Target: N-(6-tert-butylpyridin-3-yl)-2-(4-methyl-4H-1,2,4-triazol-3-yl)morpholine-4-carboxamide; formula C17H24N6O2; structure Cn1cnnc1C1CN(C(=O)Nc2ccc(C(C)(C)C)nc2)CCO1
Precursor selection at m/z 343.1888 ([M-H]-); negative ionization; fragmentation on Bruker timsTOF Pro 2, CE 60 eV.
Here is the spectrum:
66.0342 (65), 68.0139 (41), 81.0335 (329), 82.0414 (999), 84.0452 (354), 96.0568 (183), 106.0416 (76), 108.0661 (21), 124.0520 (34), 137.0845 (24), 149.1086 (673)
Ion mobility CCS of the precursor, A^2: 193.8
